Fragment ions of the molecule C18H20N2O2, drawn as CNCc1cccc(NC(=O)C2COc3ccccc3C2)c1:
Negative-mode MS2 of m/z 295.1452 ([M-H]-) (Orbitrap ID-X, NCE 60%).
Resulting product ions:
**MAJOR (over 30%)** 147.044 [C9H7O2-] / 133.065 [C9H9O-] / 119.050 [C8H7O-]
**MODERATE (5 to 30%)** 135.092 [C8H11N2-] / 41.003 [C2HO-]
**MINOR (up to 5%)** 145.029 [C9H5O2-] / 117.034 [C8H5O-] / 105.058 [C7H7N-]
